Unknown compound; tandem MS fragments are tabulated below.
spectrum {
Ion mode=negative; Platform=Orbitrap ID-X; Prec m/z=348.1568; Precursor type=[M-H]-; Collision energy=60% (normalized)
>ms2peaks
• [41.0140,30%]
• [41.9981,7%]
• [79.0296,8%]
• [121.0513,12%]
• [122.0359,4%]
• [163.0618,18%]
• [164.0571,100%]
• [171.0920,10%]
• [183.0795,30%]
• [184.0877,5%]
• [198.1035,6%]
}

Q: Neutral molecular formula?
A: C18H19N7O
Q: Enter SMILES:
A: Cc1ccc(C)c(-n2ncc(Nc3nc4c(cnn4C)c(=O)[nH]3)c2C)c1
